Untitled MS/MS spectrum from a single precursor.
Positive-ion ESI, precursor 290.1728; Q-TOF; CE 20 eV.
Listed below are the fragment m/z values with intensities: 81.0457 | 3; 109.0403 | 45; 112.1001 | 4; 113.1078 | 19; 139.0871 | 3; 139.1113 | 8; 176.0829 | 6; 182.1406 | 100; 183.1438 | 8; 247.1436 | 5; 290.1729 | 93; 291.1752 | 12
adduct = [M+H]+
formula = C13H19N7O
smiles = CN(C)C1CN(C(=O)Cc2ncc[nH]2)CC1n1ccnn1
name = 1-[(3R,4S)-3-(dimethylamino)-4-(1H-1,2,3-triazol-1-yl)pyrrolidin-1-yl]-2-(1H-imidazol-2-yl)ethan-1-one
